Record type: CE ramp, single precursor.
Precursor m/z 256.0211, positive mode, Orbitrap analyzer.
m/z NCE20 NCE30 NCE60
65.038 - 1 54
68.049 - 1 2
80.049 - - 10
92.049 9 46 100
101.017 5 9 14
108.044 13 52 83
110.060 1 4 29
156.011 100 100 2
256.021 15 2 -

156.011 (C6H6NO2S+) dominates at low energy and 92.049 (C6H6N+) at high energy.
Which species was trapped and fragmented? [M+H]+. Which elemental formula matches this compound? C9H9N3O2S2. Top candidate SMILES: Nc1ccc(S(=O)(=O)Nc2nccs2)cc1. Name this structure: sulfathiazole.
